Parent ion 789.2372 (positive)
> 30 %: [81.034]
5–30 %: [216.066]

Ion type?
[2M+H]+
What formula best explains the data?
C19H17F3N2O4
Double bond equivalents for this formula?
11
What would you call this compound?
4-[(2,5-dioxopyrrolidin-1-yl)methyl]-N-[(furan-2-yl)methyl]-N-(2,2,2-trifluoroethyl)benzamide
Proposed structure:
O=C(c1ccc(CN2C(=O)CCC2=O)cc1)N(Cc1ccco1)CC(F)(F)F
Which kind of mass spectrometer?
Bruker timsTOF Pro 2
Energy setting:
60 eV
CCS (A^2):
260.4
